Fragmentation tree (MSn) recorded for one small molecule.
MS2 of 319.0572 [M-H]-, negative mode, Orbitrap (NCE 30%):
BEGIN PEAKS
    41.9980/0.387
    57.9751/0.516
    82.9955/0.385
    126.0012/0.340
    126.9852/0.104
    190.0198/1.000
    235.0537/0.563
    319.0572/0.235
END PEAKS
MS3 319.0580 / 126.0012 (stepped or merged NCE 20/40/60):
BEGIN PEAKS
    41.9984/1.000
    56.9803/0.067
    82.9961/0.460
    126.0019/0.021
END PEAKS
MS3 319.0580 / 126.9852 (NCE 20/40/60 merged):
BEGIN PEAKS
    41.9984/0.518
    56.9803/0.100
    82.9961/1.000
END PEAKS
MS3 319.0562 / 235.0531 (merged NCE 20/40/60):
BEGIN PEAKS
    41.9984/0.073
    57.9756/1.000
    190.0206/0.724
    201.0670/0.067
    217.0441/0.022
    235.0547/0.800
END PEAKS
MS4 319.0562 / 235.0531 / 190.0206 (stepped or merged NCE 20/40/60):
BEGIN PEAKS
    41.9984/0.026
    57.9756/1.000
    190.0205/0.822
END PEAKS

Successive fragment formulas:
C15H15N2O2S2-, minus C10H11NOS gives C5H4NOS-
C15H15N2O2S2-, minus C4H4S gives C11H11N2O2S-, minus C2H5O gives C9H6N2OS-
1. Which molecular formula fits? C15H16N2O2S2
2. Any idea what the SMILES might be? O=C(NC(=S)N(CCO)Cc1ccccc1)c1cccs1
